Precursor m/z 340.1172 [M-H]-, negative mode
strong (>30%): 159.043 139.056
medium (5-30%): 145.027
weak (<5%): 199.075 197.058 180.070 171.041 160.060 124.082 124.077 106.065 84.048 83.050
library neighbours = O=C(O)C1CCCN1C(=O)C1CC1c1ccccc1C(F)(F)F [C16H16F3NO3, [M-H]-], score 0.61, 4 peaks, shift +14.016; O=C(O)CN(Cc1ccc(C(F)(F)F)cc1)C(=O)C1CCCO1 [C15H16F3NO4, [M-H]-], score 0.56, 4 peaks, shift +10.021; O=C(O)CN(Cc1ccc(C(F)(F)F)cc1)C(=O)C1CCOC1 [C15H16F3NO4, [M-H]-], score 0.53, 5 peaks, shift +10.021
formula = C17H18F3NO3
fragments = 159.043 C8H6F3-, 145.027 C7H4F3-, 139.056 C11H7-
smiles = O=C(O)C1(C(=O)N2CCCC(c3cccc(C(F)(F)F)c3)C2)CC1
name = 1-{3-[3-(trifluoromethyl)phenyl]piperidine-1-carbonyl}cyclopropane-1-carboxylic acid
instrument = Bruker timsTOF Pro 2
collision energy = 60 eV
ccs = 178.1
